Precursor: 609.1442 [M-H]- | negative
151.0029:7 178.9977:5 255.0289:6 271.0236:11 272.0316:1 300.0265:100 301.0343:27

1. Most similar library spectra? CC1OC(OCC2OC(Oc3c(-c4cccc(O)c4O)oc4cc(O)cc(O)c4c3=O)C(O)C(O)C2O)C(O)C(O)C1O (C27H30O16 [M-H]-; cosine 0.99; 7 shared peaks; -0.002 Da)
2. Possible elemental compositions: C23H38Cl2F2N2O6S2 (-0.3 ppm), C27H30O16 (-3.1 ppm), C28H34O11S2 (-4.6 ppm); 510 CHNOPSFCl formulas within 5 ppm
3. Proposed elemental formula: C27H30O16
4. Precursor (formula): C27H29O16-
5. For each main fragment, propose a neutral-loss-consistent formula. 301.0343 C15H9O7-; 300.0265 C15H8O7-; 271.0236 C14H7O6-; 255.0289 C14H7O5-; 151.0029 C7H3O4-
6. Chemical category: Phenylpropanoids and polyketides > Flavonoids > Flavonoid glycosides
7. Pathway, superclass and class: Shikimates and Phenylpropanoids > Flavonoids > Flavonols
8. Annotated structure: O(CC1OC(Oc2c(-c3ccc(O)c(O)c3)oc3cc(O)cc(O)c3c2=O)C(O)C(O)C1O)C1OC(C)C(O)C(O)C1O
9. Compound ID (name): RUTIN
10. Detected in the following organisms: Hypericum perforatum, Styphnolobium japonicum, Vitis vinifera, Ginkgo biloba and others
11. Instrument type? Orbitrap ID-X
12. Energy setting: NCE 45%
